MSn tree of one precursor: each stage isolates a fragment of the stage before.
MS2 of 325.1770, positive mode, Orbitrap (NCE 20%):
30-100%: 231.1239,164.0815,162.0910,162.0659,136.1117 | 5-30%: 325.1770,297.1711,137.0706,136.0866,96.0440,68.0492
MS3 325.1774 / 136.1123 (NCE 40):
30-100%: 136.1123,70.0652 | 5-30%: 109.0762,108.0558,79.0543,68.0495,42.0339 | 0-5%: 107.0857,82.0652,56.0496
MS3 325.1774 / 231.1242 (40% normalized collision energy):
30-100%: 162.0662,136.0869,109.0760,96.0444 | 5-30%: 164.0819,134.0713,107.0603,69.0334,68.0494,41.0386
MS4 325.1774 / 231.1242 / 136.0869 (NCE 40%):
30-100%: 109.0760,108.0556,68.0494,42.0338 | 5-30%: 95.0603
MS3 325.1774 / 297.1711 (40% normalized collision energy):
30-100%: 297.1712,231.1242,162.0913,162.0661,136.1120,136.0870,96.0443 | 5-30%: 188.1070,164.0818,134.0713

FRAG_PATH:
C17H21N6O+, minus C8H7N5O gives C9H14N+
C17H21N6O+, minus C5H6N2 gives C12H15N4O+
C17H21N6O+, minus N2 gives C17H21N4O+
1. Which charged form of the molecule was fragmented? [M+H]+
2. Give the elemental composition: C17H20N6O
3. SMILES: Cc1c(C(=O)N2CC3C4C=CC(C4)C3C2)nnn1-c1cnn(C)c1
